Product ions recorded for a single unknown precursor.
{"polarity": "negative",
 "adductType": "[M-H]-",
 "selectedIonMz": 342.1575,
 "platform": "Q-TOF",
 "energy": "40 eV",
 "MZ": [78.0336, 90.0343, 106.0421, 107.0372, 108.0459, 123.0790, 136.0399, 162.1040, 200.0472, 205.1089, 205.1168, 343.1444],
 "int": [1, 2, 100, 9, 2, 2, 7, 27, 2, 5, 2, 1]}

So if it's [M-H]-, the molecule itself is 342.1575 + 1.0073 = 343.1648 Da.
At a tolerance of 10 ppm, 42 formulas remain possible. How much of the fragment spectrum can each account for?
C17H21N5O3 +1.0 ppm, 99%
C14H22FN5O4 -2.3 ppm, 99%
C15H20F3N5O +8.1 ppm, 99%
Candidate C17H21N5O3 preferred (+1.0 ppm, RDBE 10); candidates such as C14H22FN5O4 achieve the same coverage only with more heteroatom kinds.
Main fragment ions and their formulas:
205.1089 C10H13N4O-, loss of C7H7NO2
162.1040 C9H12N3-, loss of C8H8N2O3
136.0399 C7H6NO2-, loss of C10H14N4O
106.0421 C5H4N3-, loss of C12H16N2O3
Structure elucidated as Cc1cccc([N+](=O)[O-])c1C(=O)NC1CCc2nnc(C(C)C)n2C1; its formula is C17H21N5O3.
